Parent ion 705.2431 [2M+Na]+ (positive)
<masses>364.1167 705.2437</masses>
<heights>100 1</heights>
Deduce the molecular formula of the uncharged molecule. C19H19NO5
Rings/DBs: 11
Instrument: Bruker timsTOF Pro 2
Collision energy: 20 eV
Collision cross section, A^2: 264.0
